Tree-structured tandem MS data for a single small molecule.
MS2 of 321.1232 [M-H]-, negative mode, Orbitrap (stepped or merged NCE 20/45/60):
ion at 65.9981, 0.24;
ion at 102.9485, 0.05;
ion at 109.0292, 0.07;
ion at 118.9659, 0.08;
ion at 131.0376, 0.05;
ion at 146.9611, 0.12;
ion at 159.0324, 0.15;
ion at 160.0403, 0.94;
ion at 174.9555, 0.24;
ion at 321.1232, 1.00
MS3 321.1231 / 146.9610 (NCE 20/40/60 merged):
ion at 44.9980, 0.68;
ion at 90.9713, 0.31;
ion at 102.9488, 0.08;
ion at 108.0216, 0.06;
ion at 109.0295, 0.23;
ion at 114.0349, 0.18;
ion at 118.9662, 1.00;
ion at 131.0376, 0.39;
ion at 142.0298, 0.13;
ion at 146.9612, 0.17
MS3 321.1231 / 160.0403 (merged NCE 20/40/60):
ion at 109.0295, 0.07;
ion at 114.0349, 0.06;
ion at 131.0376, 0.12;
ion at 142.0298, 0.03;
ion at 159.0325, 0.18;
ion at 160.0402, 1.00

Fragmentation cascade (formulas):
C19H17N2O3-, minus C10H11NO gives C9H6NO2-
Formula: C19H18N2O3
Class: Hydroxycinnamic acids and derivatives
Smiles: N#CC(=Cc1ccc(O)c(O)c1)C(=O)NCCCc1ccccc1
Name: TYRPHOSTIN AG 555
